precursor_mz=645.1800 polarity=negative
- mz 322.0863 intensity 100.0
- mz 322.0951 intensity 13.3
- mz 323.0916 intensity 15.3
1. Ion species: [2M-H]-
2. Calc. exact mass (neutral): 323.0940
3. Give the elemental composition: C14H17N3O4S
4. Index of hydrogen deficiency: 8
5. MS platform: Bruker timsTOF Pro 2
6. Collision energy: 20 eV
7. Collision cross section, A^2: 235.6
